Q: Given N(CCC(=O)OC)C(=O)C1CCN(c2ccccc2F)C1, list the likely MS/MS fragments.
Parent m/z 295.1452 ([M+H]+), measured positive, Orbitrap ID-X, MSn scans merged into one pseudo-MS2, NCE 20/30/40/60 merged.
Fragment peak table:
295.1454:672[C15H20FN2O3+] 263.1191:104[C14H16FN2O2+] 210.0926:135 192.0819:250[C11H11FNO+] 164.0870:999[C10H11FN+] 162.0714:135[C10H9FN+] 123.0352:71 122.0399:594[C7H5FN+] 113.0396:72 104.0706:67[C4H10NO2+] 75.0228:106[C6H3+] 69.0333:167[C4H5O+]
